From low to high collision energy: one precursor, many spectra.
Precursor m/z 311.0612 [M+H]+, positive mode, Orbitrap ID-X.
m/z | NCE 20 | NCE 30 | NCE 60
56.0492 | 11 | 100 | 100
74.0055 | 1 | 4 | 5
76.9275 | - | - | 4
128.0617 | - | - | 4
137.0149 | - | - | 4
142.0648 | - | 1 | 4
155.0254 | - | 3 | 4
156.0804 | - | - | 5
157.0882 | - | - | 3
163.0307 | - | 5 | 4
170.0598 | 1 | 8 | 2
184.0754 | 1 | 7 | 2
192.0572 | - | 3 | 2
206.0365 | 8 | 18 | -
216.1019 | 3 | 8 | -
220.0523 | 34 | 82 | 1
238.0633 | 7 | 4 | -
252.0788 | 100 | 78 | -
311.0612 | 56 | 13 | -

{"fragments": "252.0788 C13H15ClNO2+, 220.0523 C12H11ClNO+, 206.0365 C11H9ClNO+", "formula": "C14H15ClN2O2S", "name": "methyl 4-(2-chlorophenyl)-1,6-dimethyl-2-thioxo-1,2,3,4-tetrahydro-5-pyrimidinecarboxylate", "smiles": "COC(=O)C1=C(C)N(C)C(=S)NC1c1ccccc1Cl"}
